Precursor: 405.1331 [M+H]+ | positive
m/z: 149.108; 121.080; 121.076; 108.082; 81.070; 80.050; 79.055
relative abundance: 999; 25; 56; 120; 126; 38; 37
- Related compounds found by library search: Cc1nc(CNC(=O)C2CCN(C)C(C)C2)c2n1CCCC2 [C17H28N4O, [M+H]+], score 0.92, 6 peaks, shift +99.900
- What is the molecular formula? C17H20N6O4S
- Groups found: sulfonamide; pyridine; imidazole; pyrimidine
- Identify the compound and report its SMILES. Cc1nc(CNS(=O)(=O)c2cnc3c(c2)c(=O)[nH]c(=O)n3C)c2n1CCCC2
- MS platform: Bruker timsTOF Pro 2
- Which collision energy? 60 eV
- Collision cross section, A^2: 191.7
